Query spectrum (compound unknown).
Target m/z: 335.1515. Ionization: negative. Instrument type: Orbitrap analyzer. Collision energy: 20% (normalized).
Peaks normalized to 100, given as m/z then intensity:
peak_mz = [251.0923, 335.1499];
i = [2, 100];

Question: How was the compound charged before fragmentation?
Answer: [M-H]-
Question: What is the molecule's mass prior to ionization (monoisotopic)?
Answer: 336.1586
Question: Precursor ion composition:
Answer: C19H19N4O2-
Question: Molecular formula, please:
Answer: C19H20N4O2
Question: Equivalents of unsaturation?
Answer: 12
Question: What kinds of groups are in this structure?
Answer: phenol, aniline nitrogen, benzene ring, pyrimidine
Question: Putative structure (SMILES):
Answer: Oc1cccc(Nc2nc(NCC3CCCO3)c3ccccc3n2)c1
Question: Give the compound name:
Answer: GNF-Pf-2034
